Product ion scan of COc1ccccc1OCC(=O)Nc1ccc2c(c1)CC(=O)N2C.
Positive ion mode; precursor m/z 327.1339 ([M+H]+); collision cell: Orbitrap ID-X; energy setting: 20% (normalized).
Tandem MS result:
107.0489 4, 122.0360 7, 125.0595 42, 137.0596 33, 146.0600 3, 155.0701 11, 160.0757 6, 163.0865 12, 164.1067 2, 175.0866 88, 177.1026 2, 203.0816 40, 204.0895 51, 309.1231 3, 327.1342 100
